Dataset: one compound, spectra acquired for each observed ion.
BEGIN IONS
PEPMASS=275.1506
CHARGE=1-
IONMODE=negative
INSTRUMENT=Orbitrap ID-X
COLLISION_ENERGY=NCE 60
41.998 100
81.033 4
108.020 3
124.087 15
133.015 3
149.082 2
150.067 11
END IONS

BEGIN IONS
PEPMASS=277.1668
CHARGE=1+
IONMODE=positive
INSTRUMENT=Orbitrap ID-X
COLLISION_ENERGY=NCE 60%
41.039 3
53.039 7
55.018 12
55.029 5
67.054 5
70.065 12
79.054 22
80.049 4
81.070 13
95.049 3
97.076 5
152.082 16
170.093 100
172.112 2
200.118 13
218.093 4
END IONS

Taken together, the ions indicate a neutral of 276.1579 from 275.1506 as [M-H]-; 276.1595 from 277.1668 as [M+H]+.
- Top-ranked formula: C14H20N4O2
- Annotate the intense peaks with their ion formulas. from the [M-H]- precursor, 150.067 C7H8N3O-; 124.087 C6H10N3-; 108.020 C4H2N3O-; 81.033 C3H3N3-; 41.998 CNO-
- Putative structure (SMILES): C(=O)(CCCC#CC)Nc1c(C(N)=O)n[nH]c1C(C)C
